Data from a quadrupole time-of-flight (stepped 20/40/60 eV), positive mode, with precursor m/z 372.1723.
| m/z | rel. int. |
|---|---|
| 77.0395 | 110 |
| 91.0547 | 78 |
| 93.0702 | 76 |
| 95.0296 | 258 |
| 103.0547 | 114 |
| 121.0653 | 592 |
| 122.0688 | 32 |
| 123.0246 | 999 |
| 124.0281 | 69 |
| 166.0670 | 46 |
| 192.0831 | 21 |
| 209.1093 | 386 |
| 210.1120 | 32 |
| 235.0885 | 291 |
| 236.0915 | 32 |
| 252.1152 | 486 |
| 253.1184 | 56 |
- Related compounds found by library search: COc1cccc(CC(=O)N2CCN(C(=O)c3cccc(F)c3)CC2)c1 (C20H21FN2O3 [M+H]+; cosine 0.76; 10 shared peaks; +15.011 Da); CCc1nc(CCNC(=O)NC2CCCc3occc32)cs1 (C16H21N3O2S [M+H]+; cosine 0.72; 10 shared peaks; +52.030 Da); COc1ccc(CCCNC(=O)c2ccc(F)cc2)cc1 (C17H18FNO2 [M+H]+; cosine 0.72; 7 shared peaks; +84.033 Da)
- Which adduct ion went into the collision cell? [M+H]+
- MolecularFormula: C20H22FN3O3
- Peak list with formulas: 252.1152 C12H15FN3O2+; 235.0885 C12H12FN2O2+; 209.1093 C11H14FN2O+; 123.0246 C7H4FO+; 121.0653 C8H9O+
- Which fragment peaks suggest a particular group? 91.0547 = benzyl/tropylium
- Report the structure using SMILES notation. CC(NC(=O)N1CCN(C(=O)c2cccc(F)c2)CC1)c1cccc(O)c1
